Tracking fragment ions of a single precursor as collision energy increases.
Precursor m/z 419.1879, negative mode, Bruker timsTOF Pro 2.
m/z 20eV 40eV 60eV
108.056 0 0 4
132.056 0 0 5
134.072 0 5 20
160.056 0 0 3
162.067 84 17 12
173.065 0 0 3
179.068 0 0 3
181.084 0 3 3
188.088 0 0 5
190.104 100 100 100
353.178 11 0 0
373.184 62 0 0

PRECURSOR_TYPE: [M+HCOO]-
Fragment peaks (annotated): 373.184 C20H23F2N4O-, 353.178 C20H22FN4O-, 190.104 C12H13FN-, 162.067 C8H8N3O-, 134.072 C7H8N3-
Assigned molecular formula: C20H24F2N4O
Give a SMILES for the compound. Cc1nnc2n1CC(C(=O)NCC1(c3cccc(F)c3F)CCCC1)CC2
